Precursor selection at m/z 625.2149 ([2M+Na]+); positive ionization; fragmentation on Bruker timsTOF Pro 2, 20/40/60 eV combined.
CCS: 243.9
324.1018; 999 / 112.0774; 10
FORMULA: C17H16FNO3
SMILES: O=C(Cc1ccc(F)cc1)NCC(C(=O)O)c1ccccc1
